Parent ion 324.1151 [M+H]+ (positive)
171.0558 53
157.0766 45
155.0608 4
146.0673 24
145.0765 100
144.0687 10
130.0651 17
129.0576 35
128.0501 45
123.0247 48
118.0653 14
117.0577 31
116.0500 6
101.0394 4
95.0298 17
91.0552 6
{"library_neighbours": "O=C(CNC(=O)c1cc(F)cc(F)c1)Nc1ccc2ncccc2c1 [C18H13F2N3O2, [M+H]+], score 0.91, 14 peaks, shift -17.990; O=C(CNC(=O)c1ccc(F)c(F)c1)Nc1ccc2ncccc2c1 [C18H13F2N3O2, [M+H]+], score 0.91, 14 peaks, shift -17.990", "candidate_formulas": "C10H16ClF2N7O (+1.6 ppm), C18H14FN3O2 (+2.5 ppm), C8H21ClF2N5O2P (-3.5 ppm), C14H23Cl2NO3 (+7.2 ppm); 55 CHNOPSFCl formulas within 10 ppm", "formula": "C18H14FN3O2", "fragments": "171.0558 C10H7N2O+, 145.0765 C9H9N2+, 130.0651 C9H8N+, 129.0576 C9H7N+, 123.0247 C7H4FO+, 118.0653 C8H8N+, 117.0577 C8H7N+, 95.0298 C6H4F+", "rdbe": "13", "smiles": "O=C(CNC(=O)c1ccccc1F)Nc1ccc2ncccc2c1", "instrument": "Bruker timsTOF Pro 2", "collision_energy": "60 eV", "ccs": "181.4"}
